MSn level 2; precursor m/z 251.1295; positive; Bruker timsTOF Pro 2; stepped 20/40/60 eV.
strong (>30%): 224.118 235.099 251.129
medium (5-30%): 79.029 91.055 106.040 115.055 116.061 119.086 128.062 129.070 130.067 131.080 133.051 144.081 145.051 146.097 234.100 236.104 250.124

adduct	[M+H]+
neutral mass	250.1218
precursor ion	C15H15N4+
fragments	235.099 C14H11N4+, 224.118 C14H14N3+, 146.097 C10H12N+
neutral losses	CHN (hydrogen cyanide) to 224.118
diagnostic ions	91.055 = benzyl/tropylium
formula	C15H14N4
rdbe	11
groups	nitrile; benzene ring
smiles	Cc1cccc2c1CN(c1nccnc1C#N)CC2
name	3-(8-methyl-1,2,3,4-tetrahydroisoquinolin-2-yl)pyrazine-2-carbonitrile
